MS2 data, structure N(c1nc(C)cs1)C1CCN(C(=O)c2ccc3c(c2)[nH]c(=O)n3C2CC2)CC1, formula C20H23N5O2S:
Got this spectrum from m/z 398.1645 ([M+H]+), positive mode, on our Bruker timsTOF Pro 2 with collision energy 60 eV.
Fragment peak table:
>30% at m/z 161.036 [C8H5N2O2+],173.072 [C10H9N2O+],201.067 [C11H9N2O2+].
5-30% at m/z 130.060,131.071,133.041 [C7H5N2O+],145.077 [C9H9N2+],158.048.
